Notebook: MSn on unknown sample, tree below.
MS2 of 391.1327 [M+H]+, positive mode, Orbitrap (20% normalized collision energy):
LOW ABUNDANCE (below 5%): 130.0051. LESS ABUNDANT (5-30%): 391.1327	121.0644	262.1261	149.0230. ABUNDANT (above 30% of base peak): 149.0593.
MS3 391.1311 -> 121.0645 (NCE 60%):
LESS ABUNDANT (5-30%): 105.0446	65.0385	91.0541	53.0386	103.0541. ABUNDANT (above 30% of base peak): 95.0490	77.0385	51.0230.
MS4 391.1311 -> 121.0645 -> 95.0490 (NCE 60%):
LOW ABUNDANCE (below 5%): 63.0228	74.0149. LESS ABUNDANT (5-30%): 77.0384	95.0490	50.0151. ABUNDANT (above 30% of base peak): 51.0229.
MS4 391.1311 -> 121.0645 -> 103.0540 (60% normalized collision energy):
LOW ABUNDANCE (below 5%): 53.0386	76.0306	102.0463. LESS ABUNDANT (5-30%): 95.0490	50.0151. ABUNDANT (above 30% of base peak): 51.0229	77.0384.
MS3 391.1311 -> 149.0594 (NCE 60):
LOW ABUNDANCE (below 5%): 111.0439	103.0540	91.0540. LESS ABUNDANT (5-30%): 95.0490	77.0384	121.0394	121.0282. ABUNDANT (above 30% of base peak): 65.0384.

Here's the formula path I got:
C19H23N2O5S+ -(C11H14N2O4S)-> C8H9O+ -(C2H2)-> C6H7O+
C19H23N2O5S+ -(C11H14N2O4S)-> C8H9O+ -(H2O)-> C8H7+
C19H23N2O5S+ -(C10H14N2O3S)-> C9H9O2+
Neutral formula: C19H22N2O5S. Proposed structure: CCOc1ccccc1C(=O)Nc1cc(N2CCCS2(=O)=O)ccc1OC.
